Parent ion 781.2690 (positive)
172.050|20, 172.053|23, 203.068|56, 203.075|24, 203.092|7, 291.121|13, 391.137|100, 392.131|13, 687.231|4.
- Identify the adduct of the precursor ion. [2M+H]+
- Best-fit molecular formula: C19H17F3N4O2
- Structure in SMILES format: O=C(NCc1ccc(COCC(F)(F)F)cc1)c1ccc(-n2cncn2)cc1
- Give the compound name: 4-(1H-1,2,4-triazol-1-yl)-N-({4-[(2,2,2-trifluoroethoxy)methyl]phenyl}methyl)benzamide
- MS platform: Bruker timsTOF Pro 2
- Which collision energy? 60 eV
- CCS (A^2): 273.2
